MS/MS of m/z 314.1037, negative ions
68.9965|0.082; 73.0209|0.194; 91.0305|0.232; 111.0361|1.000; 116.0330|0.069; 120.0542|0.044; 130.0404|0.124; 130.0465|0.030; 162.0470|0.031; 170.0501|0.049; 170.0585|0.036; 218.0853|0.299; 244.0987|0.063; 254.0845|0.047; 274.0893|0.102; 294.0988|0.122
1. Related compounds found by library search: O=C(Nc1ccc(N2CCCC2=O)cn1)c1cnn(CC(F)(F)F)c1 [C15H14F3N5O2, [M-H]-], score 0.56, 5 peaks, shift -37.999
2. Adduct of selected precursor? [M-H]-
3. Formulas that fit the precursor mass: C9H19ClFN5O4 (+0.1 ppm), C13H13F4N5 (+0.9 ppm), C10H17N7O3S (-1.2 ppm), C10H23ClN3O4P (-1.6 ppm); 47 CHNOPSFCl formulas within 10 ppm
4. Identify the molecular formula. C13H13F4N5
5. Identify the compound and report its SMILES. Fc1cccc(NCc2nnc3n2CC(C(F)(F)F)CC3)n1
6. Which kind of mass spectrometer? Bruker timsTOF Pro 2
7. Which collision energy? 40 eV
8. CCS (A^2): 165.3
